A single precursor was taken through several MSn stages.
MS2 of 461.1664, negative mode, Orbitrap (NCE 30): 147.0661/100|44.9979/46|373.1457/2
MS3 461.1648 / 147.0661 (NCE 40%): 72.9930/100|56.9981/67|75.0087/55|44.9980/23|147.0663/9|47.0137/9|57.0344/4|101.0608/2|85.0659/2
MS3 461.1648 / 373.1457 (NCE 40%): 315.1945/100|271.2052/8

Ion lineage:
C20H29O12-, minus C14H18O8 gives C6H11O4-
Adduct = [M+HCOO]-
Formula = C19H28O10
Class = Organic oxygen compounds > Organooxygen compounds > Carbohydrates and carbohydrate conjugates
Smiles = CCC(C)(O)C(O)C(=O)OCc1ccc(OC2OC(CO)C(O)C(O)C2O)cc1
